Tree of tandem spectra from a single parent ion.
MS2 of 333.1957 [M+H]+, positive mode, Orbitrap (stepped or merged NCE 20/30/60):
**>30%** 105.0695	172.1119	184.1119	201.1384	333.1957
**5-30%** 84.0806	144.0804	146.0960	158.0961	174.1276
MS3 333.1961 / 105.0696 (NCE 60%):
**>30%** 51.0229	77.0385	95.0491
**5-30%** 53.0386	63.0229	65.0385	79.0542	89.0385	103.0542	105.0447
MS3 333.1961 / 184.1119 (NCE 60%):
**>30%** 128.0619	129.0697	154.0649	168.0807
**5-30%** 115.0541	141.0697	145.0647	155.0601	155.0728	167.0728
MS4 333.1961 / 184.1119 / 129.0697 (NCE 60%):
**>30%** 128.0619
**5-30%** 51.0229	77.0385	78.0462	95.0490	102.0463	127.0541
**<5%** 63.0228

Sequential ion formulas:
C22H25N2O+, minus C14H16N2O gives C8H9+
C22H25N2O+, minus C9H11NO gives C13H14N+, minus C3H5N gives C10H9+
Formula: C22H24N2O
Name: 1-(1-ETHYL-1,3,4,6-TETRAHYDRO-5H-AZEPINO[5,4,3-CD]INDOL-5-YL)-2-(2-METHYLPHENYL)-1-ETHANONE
Smiles: CCn1cc2c3c(cccc31)CN(C(=O)Cc1ccccc1C)CC2
